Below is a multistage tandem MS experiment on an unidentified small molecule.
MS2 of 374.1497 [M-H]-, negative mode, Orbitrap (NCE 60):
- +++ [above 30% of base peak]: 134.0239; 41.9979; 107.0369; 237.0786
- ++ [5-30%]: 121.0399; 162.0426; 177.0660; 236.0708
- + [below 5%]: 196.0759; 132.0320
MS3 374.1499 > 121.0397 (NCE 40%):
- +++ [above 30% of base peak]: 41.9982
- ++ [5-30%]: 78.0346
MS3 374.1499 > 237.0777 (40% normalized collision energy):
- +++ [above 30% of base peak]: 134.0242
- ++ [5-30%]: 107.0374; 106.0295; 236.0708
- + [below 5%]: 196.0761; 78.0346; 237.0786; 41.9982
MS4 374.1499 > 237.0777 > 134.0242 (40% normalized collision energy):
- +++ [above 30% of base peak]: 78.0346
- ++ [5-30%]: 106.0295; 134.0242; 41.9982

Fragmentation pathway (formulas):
C22H20N3O3- -(C7H9N2O)-> C15H11NO2- -(C8H7)-> C7H4NO2-
Which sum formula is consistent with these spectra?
C22H21N3O3
Compound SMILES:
COc1ccc(NC(=O)C(Cc2ccccc2)NC(=O)c2cccnc2)cc1
